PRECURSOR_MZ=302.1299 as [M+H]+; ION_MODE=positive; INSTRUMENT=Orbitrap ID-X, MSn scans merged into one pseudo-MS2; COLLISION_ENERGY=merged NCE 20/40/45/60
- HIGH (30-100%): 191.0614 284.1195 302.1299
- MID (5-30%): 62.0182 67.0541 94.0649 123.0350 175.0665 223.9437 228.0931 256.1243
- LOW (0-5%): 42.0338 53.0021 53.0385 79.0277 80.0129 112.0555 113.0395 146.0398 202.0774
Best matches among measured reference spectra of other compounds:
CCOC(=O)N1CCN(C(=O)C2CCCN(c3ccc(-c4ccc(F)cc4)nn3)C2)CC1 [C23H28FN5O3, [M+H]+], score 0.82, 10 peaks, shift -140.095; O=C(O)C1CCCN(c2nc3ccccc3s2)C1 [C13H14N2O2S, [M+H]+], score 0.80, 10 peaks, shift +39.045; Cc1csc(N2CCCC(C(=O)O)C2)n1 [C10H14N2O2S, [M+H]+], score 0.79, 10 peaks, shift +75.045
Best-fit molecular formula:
C16H16FN3O2
SMILES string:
c1cc(F)ccc1-c1ccc(N2CCCC(C(=O)O)C2)nn1
